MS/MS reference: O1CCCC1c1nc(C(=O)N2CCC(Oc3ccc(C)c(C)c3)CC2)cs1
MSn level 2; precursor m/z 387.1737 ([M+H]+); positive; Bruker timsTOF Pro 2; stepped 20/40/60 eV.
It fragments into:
n	m/z	rel_int
1	71.050	5
2	182.028	100
3	200.039	8
4	211.055	11
5	265.101	47
6	387.174	79
